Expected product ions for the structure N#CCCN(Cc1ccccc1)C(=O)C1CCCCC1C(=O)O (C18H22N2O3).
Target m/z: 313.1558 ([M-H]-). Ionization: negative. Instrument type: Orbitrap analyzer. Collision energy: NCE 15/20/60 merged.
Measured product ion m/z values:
- ≤ 5 %: 216.138 [C14H18NO-], 109.065 [C7H9O-], 122.024
- 5–30 %: 214.122 [C14H16NO-], 41.998 [CNO-], 313.154 [C18H21N2O3-]
- > 30 %: 260.127 [C15H18NO3-], 242.117 [C15H16NO2-]
